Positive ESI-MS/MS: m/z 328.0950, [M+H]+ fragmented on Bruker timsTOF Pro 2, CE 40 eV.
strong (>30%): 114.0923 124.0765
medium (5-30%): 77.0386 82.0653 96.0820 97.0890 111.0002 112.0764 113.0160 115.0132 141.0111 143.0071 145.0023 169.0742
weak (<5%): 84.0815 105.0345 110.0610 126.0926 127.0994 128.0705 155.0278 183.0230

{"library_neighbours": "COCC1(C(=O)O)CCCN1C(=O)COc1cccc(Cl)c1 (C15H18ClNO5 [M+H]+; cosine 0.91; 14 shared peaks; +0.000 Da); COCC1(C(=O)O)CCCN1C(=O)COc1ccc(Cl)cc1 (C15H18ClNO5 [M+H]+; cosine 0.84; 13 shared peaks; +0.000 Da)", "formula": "C15H18ClNO5", "smiles": "COCC1(C(=O)O)CCCN1C(=O)COc1ccccc1Cl"}
